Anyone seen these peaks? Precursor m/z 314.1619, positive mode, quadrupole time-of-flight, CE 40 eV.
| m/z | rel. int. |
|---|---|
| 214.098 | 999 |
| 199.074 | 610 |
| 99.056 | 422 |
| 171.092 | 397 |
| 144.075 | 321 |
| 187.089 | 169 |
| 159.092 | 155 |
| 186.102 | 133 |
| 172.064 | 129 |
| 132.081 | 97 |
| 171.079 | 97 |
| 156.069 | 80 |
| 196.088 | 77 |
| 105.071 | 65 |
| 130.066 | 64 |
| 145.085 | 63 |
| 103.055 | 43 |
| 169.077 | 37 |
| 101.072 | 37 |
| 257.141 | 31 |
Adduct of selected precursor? [M+H]+. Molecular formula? C16H19N5O2. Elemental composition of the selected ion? C16H20N5O2+. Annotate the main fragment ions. 214.098 C12H12N3O+, 171.092 C11H11N2+, 99.056 C4H7N2O+. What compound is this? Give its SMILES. Cc1ccc(-n2cc(NC(=O)N3CCNC(=O)C3)cn2)c(C)c1. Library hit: N-[1-(2,4-dimethylphenyl)-1H-pyrazol-4-yl]-3-oxopiperazine-1-carboxamide.
